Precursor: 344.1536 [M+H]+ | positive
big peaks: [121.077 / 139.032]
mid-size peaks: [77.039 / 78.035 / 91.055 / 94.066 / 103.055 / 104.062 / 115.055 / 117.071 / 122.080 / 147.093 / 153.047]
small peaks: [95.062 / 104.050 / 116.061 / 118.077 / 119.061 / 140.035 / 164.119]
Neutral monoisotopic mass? 343.1451
Which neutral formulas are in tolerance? C19H22ClN3O (+3.4 ppm), C10H26N5O4PS (+5.9 ppm), C11H23F2N5O3S (-7.7 ppm), C19H19F2N3O (-9.6 ppm); 49 CHNOPSFCl formulas within 10 ppm
What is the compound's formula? C19H22ClN3O
Which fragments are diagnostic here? 91.055 = benzyl/tropylium, 77.039 = phenyl
Functional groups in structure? amide; benzene ring; pyridine; piperazine; aryl chloride
Which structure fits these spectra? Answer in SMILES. Cc1ccc(CCC(=O)N2CCN(c3ccccn3)CC2)cc1Cl
Instrument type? Bruker timsTOF Pro 2
Collision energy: 60 eV
